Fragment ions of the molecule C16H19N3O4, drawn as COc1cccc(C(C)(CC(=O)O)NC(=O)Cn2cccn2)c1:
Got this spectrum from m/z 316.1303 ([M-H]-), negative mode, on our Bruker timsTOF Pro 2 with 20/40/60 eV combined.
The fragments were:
<mzs>316.1310 124.0520 208.0981 256.1088 272.1400</mzs>
<intensities>100 73 26 5 3</intensities>
<ann>"C16H18N3O4-" "C5H6N3O-" "C11H14NO3-" "C14H14N3O2-" "C15H18N3O2-"</ann>
